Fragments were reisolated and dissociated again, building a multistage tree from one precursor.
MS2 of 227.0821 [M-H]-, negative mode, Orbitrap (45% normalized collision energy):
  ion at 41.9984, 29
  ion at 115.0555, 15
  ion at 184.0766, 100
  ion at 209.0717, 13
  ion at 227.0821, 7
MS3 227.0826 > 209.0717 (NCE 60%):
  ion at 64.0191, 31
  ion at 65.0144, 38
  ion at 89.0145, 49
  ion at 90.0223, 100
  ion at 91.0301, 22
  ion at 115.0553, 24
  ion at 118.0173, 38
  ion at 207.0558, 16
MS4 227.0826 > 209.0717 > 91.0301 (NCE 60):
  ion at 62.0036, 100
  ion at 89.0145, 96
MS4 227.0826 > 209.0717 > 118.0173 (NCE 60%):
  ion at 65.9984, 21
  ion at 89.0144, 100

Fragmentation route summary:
C13H11N2O2- -(H2O)-> C13H9N2O- -(C8H6O)-> C5H3N2-
C13H11N2O2- -(H2O)-> C13H9N2O- -(C7H7)-> C6H2N2O-
1. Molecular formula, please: C13H12N2O2
2. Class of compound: Pyridinecarboxylic acids and derivatives
3. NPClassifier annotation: Alkaloids; Nicotinic acid alkaloids; Pyridine alkaloids
4. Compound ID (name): Aspernigrin A
5. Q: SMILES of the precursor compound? NC(=O)c1c[nH]c(Cc2ccccc2)cc1=O
6. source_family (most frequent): Trichocomaceae
